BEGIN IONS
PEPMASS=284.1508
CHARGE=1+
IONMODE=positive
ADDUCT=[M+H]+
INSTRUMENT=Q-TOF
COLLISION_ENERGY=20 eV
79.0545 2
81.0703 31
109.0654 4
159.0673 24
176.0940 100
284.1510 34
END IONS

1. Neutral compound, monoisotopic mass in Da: 283.1433
2. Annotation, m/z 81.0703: C6H9+
3. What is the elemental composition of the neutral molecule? C15H17N5O
4. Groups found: amide; pyridine
5. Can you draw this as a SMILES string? O=C(NCc1cccnc1-n1cncn1)C1CC=CCC1
